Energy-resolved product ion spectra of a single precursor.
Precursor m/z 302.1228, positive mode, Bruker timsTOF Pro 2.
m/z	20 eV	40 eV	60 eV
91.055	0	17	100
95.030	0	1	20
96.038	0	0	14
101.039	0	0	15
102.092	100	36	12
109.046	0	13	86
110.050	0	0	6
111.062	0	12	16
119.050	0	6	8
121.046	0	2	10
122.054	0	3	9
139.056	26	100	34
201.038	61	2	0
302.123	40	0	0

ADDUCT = [M+H]+
FRAGMENTS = 201.038 C9H10FO2S+; 121.046 C8H6F+; 109.046 C7H6F+; 102.092 C5H12NO+; 96.038 C6H5F+; 95.030 C6H4F+
FORMULA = C14H20FNO3S
SMILES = CCCCC(=O)NC(C)c1ccc(S(C)(=O)=O)c(F)c1
